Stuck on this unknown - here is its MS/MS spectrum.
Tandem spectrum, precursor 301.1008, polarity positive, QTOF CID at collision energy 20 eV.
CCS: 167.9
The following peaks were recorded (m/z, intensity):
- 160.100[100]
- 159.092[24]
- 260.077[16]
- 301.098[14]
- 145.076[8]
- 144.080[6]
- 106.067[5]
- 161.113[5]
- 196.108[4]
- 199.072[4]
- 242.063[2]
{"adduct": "[M+H]+", "formula": "C16H16N2O2S", "smiles": "Cc1ccc(N(CCC#N)S(=O)(=O)c2ccccc2)cc1"}
